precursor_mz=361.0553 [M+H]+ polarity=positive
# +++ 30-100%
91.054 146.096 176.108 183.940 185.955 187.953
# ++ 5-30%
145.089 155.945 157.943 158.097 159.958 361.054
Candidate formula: C17H17BrN2O2
Notes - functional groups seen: amide, alcohol, benzene ring, pyridine, pyrrolidine, aryl bromide
Proposed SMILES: O=C(c1cncc(Br)c1)N1CCC(CO)(c2ccccc2)C1
Instrument: Bruker timsTOF Pro 2
Which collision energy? 40 eV
Collision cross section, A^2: 180.4
